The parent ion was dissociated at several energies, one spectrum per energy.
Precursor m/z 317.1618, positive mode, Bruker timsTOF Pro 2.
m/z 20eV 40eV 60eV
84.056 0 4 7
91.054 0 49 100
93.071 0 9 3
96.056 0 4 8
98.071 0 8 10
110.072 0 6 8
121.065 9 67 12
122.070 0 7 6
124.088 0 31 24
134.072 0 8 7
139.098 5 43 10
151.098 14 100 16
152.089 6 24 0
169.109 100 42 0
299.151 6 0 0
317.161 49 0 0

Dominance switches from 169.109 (C7H13N4O+) to 91.054 (C7H7+) across the collision energy range.
How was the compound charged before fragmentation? [M+H]+. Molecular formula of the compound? C16H20N4O3. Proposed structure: COc1ccccc1CC(=O)NC1CCOC1c1nc(C)n[nH]1.
